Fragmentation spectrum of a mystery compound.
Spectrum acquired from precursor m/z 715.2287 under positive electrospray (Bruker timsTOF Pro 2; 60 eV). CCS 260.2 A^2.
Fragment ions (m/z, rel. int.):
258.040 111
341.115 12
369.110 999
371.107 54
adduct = [2M+Na]+
neutral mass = 346.1197
precursor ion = C34H38Cl2N8NaO4+
fragments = 258.040 C11H10ClN3NaO+
formula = C17H19ClN4O2
smiles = n1c(C(=O)NC2CCCCNC2=O)cc(C)n1-c1ccccc1Cl
